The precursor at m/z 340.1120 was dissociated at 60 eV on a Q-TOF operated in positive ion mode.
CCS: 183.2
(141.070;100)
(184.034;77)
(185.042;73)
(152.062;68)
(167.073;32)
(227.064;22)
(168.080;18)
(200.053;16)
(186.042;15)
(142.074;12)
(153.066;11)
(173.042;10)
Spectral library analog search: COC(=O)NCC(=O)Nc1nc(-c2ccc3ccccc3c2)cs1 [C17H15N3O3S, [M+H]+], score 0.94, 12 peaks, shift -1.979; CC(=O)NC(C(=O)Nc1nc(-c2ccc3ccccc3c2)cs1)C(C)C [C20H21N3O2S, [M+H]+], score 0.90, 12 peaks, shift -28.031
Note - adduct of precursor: [M+H]+
Formula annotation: C18H17N3O2S
Label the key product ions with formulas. 227.064 C13H11N2S+
What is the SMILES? c1sc(NC(=O)C(C)NC(C)=O)nc1-c1cccc2ccccc12
Title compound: 2-acetamido-N-[4-(naphthalen-1-yl)-1,3-thiazol-2-yl]propanamide
